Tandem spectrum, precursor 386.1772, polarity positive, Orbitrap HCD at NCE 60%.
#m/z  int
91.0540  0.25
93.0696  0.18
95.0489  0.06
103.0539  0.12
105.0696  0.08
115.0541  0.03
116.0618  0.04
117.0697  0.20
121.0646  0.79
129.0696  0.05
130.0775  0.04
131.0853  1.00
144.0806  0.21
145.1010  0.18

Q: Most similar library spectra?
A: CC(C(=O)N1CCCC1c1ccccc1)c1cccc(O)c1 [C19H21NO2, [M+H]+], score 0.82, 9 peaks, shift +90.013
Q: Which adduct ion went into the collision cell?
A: [M+H]+
Q: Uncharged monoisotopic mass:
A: 385.1712
Q: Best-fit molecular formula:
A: C22H27NO3S
Q: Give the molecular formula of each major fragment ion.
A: 145.1010 C11H13+; 144.0806 C10H10N+; 131.0853 C10H11+; 117.0697 C9H9+; 91.0540 C7H7+
Q: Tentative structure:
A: CCS(=O)(=O)c1ccc(C(C)NC(=O)C2(c3cccc(C)c3)CCC2)cc1
